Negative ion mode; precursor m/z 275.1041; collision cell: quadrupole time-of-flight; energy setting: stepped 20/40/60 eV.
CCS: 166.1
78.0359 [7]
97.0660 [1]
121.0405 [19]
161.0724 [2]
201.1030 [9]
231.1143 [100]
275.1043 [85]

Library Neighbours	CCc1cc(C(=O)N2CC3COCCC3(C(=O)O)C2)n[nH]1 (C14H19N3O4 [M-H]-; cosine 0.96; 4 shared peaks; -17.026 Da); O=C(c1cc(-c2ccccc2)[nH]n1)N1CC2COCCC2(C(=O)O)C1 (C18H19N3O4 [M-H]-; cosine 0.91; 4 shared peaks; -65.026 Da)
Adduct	[M-H]-
Neutral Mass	276.1110
Formula	C14H16N2O4
Fragments	231.1143 C13H15N2O2-; 201.1030 C12H13N2O-; 121.0405 C6H5N2O-
Groups	carboxylic acid, amide, pyridine, pyrrolidine
Smiles	O=C(c1cccnc1)N1CC2COCCC2(C(=O)O)C1
